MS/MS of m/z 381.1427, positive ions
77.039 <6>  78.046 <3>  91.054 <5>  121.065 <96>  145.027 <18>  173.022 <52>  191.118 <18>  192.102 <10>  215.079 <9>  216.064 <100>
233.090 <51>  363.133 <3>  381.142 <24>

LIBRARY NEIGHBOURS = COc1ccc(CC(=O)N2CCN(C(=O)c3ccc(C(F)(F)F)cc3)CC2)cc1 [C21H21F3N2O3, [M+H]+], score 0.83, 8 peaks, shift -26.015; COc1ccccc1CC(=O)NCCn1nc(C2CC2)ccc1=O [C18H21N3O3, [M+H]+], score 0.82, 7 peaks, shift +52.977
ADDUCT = [M+H]+
FORMULA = C19H19F3N2O3
SMILES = COc1ccc(CC(=O)NCCNC(=O)c2ccc(C(F)(F)F)cc2)cc1
INSTRUMENT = Bruker timsTOF Pro 2
COLLISION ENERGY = 20/40/60 eV combined
CCS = 195.9
